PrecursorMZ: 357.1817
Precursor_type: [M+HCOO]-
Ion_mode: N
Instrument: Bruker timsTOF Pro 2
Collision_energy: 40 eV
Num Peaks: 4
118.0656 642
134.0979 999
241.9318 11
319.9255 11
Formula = C19H24N2O2
Precursor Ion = C20H25N2O4-
Fragments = 134.0979 C9H12N-, 118.0656 C8H8N-
Groups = amide; methoxy; benzene ring; pyridine
Smiles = COc1ccc(CCNC(=O)C(c2ccncc2)C(C)C)cc1
